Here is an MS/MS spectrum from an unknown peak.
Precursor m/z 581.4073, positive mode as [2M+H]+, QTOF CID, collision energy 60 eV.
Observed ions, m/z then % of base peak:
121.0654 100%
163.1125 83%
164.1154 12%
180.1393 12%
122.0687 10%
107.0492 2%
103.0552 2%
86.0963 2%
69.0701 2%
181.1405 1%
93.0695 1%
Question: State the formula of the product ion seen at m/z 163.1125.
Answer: C11H15O+
Question: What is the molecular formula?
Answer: C17H26N2O2
Question: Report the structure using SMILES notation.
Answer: CCCOc1cccc(CCNC(=O)NC2CC(C)C2)c1
